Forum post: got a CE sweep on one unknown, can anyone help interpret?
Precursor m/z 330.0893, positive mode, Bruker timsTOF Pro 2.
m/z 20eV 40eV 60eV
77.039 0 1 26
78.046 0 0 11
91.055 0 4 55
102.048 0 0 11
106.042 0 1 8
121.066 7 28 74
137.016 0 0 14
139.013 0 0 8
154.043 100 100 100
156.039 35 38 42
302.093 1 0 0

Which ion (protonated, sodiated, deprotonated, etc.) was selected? [M+H-NH3]+. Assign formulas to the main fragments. 154.043 C8H9ClN+, 137.016 C8H6Cl+, 121.066 C8H9O+, 102.048 C8H6+, 91.055 C7H7+, 78.046 C6H6+, 77.039 C6H5+. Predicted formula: C18H19ClN2O3. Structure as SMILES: COc1cccc(CC(=O)NC(C)(C(N)=O)c2cccc(Cl)c2)c1.
